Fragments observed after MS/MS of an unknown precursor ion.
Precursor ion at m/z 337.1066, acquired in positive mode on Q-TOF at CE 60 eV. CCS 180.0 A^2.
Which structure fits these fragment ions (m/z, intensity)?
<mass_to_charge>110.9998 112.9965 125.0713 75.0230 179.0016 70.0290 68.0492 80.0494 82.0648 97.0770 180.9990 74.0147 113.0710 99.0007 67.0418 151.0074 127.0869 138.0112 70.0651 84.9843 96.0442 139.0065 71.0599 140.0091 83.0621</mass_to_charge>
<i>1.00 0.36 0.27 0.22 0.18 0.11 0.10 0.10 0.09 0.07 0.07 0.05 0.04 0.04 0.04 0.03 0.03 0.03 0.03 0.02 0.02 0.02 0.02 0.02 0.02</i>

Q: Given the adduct [M+H]+, what is the neutral mass? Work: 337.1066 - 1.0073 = 336.0993 Da.
Accurate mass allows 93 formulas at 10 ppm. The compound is C15H17ClN4O3 (+1.2 ppm, 9 rings plus double bonds).
Fragments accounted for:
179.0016 C8H4ClN2O+, loss of C7H14N2O2
125.0713 C6H9N2O+, loss of C9H9ClN2O2
110.9998 C6H4Cl+, loss of C9H14N4O3
80.0494 C5H6N+, loss of C10H12ClN3O3
75.0230 C6H3+, loss of C9H15ClN4O3
70.0290 C3H4NO+, loss of C12H14ClN3O2
68.0492 C4H6N+, loss of C11H12ClN3O3
Fragment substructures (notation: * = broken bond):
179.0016 *c1nc(-c2cccc(Cl)c2)no1
125.0713 *CC(=O)N1CCN(*)CC1
110.9998 *c1cccc(Cl)c1
75.0230 *c1cccc(*)c1
Candidate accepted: COCC(=O)N1CCN(c2nc(-c3cccc(Cl)c3)no2)CC1, C15H17ClN4O3.
